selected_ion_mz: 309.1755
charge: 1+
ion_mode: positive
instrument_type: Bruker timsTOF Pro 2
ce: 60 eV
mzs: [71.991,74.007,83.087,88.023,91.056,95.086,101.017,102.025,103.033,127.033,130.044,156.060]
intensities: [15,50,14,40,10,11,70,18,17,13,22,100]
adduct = [M+H]+
neutral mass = 308.1671
precursor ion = C15H25N4OS+
fragments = 156.060 C6H10N3S+, 130.044 C4H8N3S+, 101.017 C3H5N2S+
formula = C15H24N4OS
rdbe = 6
groups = lactam, piperazine
smiles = CCc1nsc(N2CCNC(=O)C2CC2CCCCC2)n1
